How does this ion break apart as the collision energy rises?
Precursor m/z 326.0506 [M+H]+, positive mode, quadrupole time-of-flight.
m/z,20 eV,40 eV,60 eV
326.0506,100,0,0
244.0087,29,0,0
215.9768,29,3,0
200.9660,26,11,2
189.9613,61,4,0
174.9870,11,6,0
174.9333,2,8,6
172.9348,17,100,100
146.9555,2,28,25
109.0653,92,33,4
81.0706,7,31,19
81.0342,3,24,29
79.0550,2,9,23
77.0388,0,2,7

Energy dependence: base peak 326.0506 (C13H17BrN3O2+) at low CE -> 172.9348 (C4H2BrN2O+) at high CE.
{"fragments": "244.0087 C8H11BrN3O+, 215.9768 C6H7BrN3O+, 200.9660 C6H6BrN2O+, 189.9613 C4H5BrN3O+, 174.9870 C5H8BrN2+, 172.9348 C4H2BrN2O+, 146.9555 C3H4BrN2+, 109.0653 C7H9O+", "formula": "C13H16BrN3O2", "smiles": "CCn1ncc(Br)c1C(=O)NC(C)Cc1ccco1"}
